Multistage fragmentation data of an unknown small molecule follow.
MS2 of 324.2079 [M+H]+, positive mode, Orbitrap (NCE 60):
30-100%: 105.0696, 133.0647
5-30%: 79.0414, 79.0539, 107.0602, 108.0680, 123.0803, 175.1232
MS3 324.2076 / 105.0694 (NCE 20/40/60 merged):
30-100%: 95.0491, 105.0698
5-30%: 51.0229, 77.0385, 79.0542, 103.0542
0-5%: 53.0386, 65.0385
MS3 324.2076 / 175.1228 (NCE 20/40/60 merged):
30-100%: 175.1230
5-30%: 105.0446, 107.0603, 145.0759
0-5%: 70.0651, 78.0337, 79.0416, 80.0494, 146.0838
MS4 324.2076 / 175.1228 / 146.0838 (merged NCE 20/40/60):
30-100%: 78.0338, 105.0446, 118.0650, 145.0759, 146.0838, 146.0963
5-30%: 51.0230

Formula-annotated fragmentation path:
C20H26N3O+, minus C12H17N3O gives C8H9+
C20H26N3O+, minus C9H11NO gives C11H15N2+, minus C2H5 gives C9H10N2+
Which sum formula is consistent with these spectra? C20H25N3O
Write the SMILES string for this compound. Cc1ccc(C)c(C(=O)NCC2CCN(c3ccncc3)CC2)c1
